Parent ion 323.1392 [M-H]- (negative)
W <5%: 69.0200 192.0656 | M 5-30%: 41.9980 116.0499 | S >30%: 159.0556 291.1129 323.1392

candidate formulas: C14H29ClN2S2 (+1.3 ppm), C11H21F5N2O3 (-2.3 ppm), C19H20N2O3 (-2.8 ppm); 22 CHNOPSFCl formulas within 5 ppm
formula: C19H20N2O3
precursor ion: C19H19N2O3-
neutral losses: CH4O (methanol) to 291.1129
diagnostic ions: 41.9980 = cyanate
smiles: COc1cccc(C(CNC(=O)c2cc3ccccc3[nH]2)OC)c1
instrument: Orbitrap ID-X
collision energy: 30% (normalized)
